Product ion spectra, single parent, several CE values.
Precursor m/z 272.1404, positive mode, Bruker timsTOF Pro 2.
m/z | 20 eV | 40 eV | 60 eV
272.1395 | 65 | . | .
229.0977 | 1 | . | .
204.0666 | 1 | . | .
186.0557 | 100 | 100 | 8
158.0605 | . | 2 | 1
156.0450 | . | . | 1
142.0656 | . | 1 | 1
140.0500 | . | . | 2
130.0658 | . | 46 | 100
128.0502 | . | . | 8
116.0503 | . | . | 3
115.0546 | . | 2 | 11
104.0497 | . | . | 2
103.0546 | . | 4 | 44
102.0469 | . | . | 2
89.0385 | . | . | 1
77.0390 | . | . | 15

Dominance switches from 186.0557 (C11H8NO2+) to 130.0658 (C9H8N+) across the collision energy range.
Ion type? [M+H]+. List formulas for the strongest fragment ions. 186.0557 C11H8NO2+; 130.0658 C9H8N+; 77.0390 C6H5+. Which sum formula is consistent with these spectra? C15H17N3O2. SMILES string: Cc1c(C(=O)N2CCNCC2)c(O)nc2ccccc12.
